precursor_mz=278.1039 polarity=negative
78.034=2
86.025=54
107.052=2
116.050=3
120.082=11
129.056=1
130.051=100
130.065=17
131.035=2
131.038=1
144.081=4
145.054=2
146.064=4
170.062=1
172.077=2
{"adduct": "[M-H]-", "formula": "C14H17NO5", "fragments": "144.081 C10H10N-, 130.065 C9H8N-, 130.051 C5H8NO3-, 120.082 C8H10N-, 86.025 C3H4NO2-", "smiles": "Cc1cc(C)c(C(=O)O)cc1NC(=O)C1COCCO1", "instrument": "Bruker timsTOF Pro 2", "collision_energy": "60 eV", "ccs": "173.9"}
